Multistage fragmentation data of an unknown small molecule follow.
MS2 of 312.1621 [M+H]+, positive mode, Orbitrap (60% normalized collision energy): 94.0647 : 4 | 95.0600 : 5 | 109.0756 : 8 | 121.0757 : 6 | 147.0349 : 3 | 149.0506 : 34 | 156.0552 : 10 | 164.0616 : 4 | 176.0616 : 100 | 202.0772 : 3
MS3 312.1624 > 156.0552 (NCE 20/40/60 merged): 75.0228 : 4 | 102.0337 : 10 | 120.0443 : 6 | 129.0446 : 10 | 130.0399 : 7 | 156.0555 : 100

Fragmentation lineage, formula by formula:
C17H19FN5+ -(C8H13FN2)-> C9H6N3+
1. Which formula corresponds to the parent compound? C17H18FN5
2. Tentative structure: Cc1[nH]ncc1C1CCN(c2ncnc3c(F)cccc23)CC1
